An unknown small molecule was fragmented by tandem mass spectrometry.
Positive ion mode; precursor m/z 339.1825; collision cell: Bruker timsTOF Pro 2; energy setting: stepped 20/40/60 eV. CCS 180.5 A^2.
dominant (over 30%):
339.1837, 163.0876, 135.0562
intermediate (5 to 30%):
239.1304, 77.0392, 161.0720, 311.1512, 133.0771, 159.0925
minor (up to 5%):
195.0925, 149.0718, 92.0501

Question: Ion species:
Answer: [M+H]+
Question: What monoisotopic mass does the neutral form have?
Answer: 338.1743
Question: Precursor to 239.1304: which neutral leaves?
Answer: C5H8O2
Question: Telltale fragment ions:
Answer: 77.0392 = phenyl
Question: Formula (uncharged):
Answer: C19H22N4O2
Question: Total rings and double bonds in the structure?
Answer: 11
Question: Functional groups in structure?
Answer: amide; lactam; benzene ring; pyrazole
Question: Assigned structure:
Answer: CCn1nc(C2CC2)cc1C(=O)N1CCC(=O)N(C)c2ccccc21
